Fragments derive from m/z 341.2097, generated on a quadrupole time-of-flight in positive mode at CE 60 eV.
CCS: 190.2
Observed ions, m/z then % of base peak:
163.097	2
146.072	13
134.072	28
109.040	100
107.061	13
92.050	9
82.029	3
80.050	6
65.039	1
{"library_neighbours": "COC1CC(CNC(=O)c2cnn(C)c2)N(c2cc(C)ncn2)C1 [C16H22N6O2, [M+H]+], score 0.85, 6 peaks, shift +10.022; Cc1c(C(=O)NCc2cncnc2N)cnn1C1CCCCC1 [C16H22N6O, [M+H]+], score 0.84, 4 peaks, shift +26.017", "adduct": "[M+H]+", "candidate_formulas": "C16H29N4O2P (-1.1 ppm), C18H24N6O (+3.7 ppm), C10H28N8O3S (+5.6 ppm), C23H26F2 (+6.4 ppm), C17H28N2O5 (+7.6 ppm); 32 CHNOPSFCl formulas within 10 ppm", "formula": "C18H24N6O", "smiles": "C(NC(=O)c1cnn(C(CC)CC)c1C)c1nnc2ccc(C)cn12"}
